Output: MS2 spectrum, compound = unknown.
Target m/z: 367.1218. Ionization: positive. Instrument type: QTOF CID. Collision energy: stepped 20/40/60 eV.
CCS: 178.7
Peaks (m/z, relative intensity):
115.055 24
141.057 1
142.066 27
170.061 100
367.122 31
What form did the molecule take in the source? [M+H]+. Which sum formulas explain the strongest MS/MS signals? 170.061 C11H8NO+, 142.066 C10H8N+, 115.055 C9H7+. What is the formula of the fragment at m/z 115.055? C9H7+. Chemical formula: C21H19ClN2O2. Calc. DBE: 13. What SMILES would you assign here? Cc1ccc2cccc(C(=O)N3CCOC(c4cccc(Cl)c4)C3)c2n1. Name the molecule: 8-[2-(3-chlorophenyl)morpholine-4-carbonyl]-2-methylquinoline.
